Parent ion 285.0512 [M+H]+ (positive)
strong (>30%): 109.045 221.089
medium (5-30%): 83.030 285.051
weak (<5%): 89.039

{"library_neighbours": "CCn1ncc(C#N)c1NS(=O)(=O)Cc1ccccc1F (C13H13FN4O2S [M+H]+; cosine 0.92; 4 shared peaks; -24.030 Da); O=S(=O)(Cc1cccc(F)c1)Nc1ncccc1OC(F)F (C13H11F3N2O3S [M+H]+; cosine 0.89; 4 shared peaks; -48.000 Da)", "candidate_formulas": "C7H13F4O5P (+0.9 ppm), C12H10F2N2O2S (+2.9 ppm), C12H13FN2OS2 (-5.0 ppm), C9H8F4N2O4 (+6.7 ppm); 51 CHNOPSFCl formulas within 10 ppm", "formula": "C12H10F2N2O2S", "fragments": "109.045 C7H6F+", "diagnostic_ions": "109.045 = fluorobenzyl", "smiles": "O=S(=O)(Cc1cccc(F)c1)Nc1ccncc1F", "instrument": "Bruker timsTOF Pro 2", "collision_energy": "20/40/60 eV combined", "ccs": "156.6"}
